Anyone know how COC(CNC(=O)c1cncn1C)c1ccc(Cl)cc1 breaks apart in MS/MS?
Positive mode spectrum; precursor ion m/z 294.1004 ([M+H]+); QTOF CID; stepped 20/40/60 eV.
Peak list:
81.046:10[C4H5N2+] 82.053:15[C4H6N2+] 83.061:27[C4H7N2+] 102.047:3[C8H6+] 108.056:3[C5H6N3+] 109.040:10[C5H5N2O+] 109.064:4 117.057:3[C8H7N+] 137.016:4[C8H6Cl+] 137.059:3 162.011:4[C9H5ClN+] 235.063:4 262.075:77[C13H13ClN3O+] 294.101:100[C14H17ClN3O2+]
